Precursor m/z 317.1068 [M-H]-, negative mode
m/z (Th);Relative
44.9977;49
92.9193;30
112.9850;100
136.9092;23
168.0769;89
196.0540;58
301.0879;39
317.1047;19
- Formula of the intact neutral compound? C15H18N4O2S
- What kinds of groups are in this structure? ketone, thioether, benzene ring
- Give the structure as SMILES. CC(C)(C)c1nnc(SCC(=O)c2ccccc2)n(N)c1=O
- Which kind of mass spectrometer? Orbitrap ID-X
- Which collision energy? stepped or merged NCE 20/30/60
